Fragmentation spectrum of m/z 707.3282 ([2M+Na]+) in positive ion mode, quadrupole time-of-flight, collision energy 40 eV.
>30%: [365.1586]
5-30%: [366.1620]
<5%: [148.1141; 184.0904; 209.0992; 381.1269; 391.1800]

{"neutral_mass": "342.1692", "formula": "C18H22N4O3", "precursor_ion": "C36H44N8NaO6+", "fragments": "365.1586 C18H22N4NaO3+", "smiles": "COC1CC(c2ncn[nH]2)N(C(=O)c2ccc(OCC3CC3)cc2)C1"}
